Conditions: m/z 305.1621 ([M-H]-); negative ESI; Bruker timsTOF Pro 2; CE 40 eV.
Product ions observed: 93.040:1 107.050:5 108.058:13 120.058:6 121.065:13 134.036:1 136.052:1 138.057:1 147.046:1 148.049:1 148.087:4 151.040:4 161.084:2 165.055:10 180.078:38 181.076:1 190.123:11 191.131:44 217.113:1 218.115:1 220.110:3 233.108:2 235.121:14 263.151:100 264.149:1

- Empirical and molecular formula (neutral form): C15H22N4O3
- Enter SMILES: CCOC(=O)c1cnc(NCC2CCN(C(C)=O)C2)nc1C
